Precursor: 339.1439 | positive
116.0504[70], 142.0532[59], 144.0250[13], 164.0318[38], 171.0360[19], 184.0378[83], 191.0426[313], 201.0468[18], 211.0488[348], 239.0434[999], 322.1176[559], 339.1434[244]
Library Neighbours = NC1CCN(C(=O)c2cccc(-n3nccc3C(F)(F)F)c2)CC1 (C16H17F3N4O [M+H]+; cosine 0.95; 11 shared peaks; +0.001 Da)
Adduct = [M+H]+
Formula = C16H17F3N4O
Precursor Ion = C16H18F3N4O+
Neutral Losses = H3N (ammonia) to 322.1176
Smiles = NC1CCCN(C(=O)c2cccc(-n3nccc3C(F)(F)F)c2)C1
Instrument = Bruker timsTOF Pro 2
Collision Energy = stepped 20/40/60 eV
Ccs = 180.1
